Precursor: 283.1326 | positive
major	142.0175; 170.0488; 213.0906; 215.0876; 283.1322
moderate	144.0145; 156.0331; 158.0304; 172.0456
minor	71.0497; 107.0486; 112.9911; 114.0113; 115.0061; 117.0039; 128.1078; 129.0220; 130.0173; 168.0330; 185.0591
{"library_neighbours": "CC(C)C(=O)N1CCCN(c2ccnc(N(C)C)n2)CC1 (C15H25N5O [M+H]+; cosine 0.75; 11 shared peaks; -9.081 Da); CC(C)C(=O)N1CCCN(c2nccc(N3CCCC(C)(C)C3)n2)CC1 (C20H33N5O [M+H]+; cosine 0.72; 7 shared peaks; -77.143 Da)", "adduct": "[M+H]+", "formula": "C13H19ClN4O", "fragments": "213.0906 C9H14ClN4+; 170.0488 C7H9ClN3+; 156.0331 C6H7ClN3+; 142.0175 C5H5ClN3+; 115.0061 C4H4ClN2+", "groups": "amide, pyrimidine, aryl chloride", "smiles": "CCCC(=O)N1CCCN(c2ncc(Cl)cn2)CC1", "instrument": "Bruker timsTOF Pro 2", "collision_energy": "20/40/60 eV combined", "ccs": "158.6"}
